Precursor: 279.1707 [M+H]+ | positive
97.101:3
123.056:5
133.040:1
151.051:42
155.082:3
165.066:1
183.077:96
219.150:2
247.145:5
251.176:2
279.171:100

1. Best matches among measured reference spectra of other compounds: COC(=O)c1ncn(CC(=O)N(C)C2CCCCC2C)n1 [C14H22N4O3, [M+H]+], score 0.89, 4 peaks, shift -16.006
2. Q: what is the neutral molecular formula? C15H22N2O3
3. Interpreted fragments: 183.077 C8H11N2O3+, 151.051 C7H7N2O2+, 123.056 C6H7N2O+
4. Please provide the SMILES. COCC(=O)Nc1ncccc1OCC1CCCCC1
5. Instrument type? Bruker timsTOF Pro 2
6. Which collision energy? 20 eV
7. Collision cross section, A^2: 166.6
